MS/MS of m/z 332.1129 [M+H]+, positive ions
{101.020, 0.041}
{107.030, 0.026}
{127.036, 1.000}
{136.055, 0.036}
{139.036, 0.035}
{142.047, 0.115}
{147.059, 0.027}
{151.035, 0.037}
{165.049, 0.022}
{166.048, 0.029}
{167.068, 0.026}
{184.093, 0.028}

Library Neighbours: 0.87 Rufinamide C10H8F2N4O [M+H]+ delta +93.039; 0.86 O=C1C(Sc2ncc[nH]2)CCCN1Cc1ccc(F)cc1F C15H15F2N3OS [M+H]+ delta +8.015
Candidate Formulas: C15H19F2NO3S (+0.8 ppm), C18H21NOS2 (-2.5 ppm), C10H14F5N5O2 (-3.4 ppm), C11H15F2N7OS (+8.9 ppm), C12H23F2NO3S2 (-9.4 ppm); 59 CHNOPSFCl formulas within 10 ppm
Formula: C15H19F2NO3S
Groups: amide, sulfone, benzene ring, aryl fluoride
Smiles: CCCS(=O)(=O)CC(=O)NC(c1cc(F)ccc1F)C1CC1
Instrument: Bruker timsTOF Pro 2
Collision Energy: 60 eV
Ccs: 172.2
